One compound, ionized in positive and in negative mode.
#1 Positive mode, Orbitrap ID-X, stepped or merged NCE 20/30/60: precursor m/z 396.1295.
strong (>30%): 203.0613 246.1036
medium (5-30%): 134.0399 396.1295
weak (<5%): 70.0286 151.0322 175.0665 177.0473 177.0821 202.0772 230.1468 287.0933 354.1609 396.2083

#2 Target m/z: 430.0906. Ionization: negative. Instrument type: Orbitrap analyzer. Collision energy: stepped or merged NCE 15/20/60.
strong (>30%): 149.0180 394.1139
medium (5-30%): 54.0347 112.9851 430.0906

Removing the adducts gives 395.1222 from 396.1295 as [M+H]+; 395.1212 from 430.0906 as [M+Cl]-.
1. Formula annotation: C20H18FN5OS
2. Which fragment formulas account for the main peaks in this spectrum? from the [M+Cl]- precursor, 394.1139 C20H17FN5OS-, 149.0180 C7H5N2S-, 54.0347 C3H4N-
3. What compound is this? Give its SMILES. Cn1nc(-c2ccc(F)cc2)cc1C(=O)NCCn1ccc(-c2ccsc2)n1
